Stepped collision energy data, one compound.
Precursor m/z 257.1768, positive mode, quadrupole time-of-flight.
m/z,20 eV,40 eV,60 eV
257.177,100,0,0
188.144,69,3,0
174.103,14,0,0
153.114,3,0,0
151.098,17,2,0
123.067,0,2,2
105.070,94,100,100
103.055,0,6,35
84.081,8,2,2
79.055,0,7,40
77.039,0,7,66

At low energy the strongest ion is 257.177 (C15H21N4+), but at high energy 105.070 (C8H9+) outgrows it.
Adduct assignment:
[M+H]+
Peak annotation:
188.144 C13H18N+, 151.098 C7H11N4+, 105.070 C8H9+, 103.055 C8H7+, 79.055 C6H7+, 77.039 C6H5+
From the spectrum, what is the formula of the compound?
C15H20N4
Assigned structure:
Cc1ccccc1CN1CCCCC1c1nc[nH]n1
